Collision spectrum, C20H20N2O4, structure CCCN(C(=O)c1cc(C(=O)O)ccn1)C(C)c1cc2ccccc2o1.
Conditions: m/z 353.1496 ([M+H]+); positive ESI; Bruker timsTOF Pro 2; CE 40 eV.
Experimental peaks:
strong (>30%): 145.065 [C10H9O+] 163.087 [C9H11N2O+] 166.066 [C12H8N+] 192.081 220.077
medium (5-30%): 78.034 [C5H4N+] 106.029 [C6H4NO+] 181.098 [C9H13N2O2+] 191.071 194.060 [C13H8NO+] 202.123 [C13H16NO+] 248.074
CCS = 179.6
